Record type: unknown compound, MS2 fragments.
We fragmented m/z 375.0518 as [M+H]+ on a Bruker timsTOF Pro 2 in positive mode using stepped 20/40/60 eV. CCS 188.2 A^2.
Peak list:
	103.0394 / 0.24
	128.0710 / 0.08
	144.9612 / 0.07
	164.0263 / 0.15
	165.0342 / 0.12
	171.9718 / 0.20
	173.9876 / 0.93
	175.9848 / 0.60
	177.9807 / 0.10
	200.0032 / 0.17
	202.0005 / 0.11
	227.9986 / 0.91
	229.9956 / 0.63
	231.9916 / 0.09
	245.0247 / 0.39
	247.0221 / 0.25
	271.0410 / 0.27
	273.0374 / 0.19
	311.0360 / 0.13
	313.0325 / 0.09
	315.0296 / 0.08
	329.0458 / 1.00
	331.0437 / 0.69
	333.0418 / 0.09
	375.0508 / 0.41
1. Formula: C15H16Cl2N2O5
2. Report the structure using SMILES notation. COC(C)(C(=O)O)C(=O)NC1CCN(c2ccc(Cl)c(Cl)c2)C1=O
